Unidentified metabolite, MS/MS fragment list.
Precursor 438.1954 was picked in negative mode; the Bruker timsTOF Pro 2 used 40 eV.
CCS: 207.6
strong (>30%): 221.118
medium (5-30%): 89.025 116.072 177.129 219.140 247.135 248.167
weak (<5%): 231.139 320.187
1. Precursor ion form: [M-H]-
2. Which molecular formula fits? C22H33NO6S
3. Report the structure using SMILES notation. CCN(C(=O)C(C)OC(=O)c1cc(C(C)C)cc(C(C)C)c1O)C1CCS(=O)(=O)C1
